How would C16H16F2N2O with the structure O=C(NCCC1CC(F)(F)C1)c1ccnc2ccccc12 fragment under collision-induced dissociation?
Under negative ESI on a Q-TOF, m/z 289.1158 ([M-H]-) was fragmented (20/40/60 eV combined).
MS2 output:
strong, >30%: 128.0505, 171.0569, 289.1153
medium, 5-30%: 249.1039, 269.1090
